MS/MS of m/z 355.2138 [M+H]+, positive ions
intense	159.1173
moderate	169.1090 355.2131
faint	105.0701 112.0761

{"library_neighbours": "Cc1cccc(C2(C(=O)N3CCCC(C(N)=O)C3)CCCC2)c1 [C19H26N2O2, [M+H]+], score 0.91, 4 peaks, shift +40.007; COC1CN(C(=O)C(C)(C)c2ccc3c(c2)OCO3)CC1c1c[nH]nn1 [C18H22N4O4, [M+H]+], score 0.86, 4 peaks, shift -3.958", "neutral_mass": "354.2056", "formula": "C20H26N4O2", "rdbe": "10", "groups": "amide, methoxy, benzene ring, pyrrolidine", "smiles": "COC1CN(C(=O)C2(c3cccc(C)c3)CCCC2)CC1c1c[nH]nn1", "instrument": "Bruker timsTOF Pro 2", "collision_energy": "20 eV", "ccs": "183.7"}
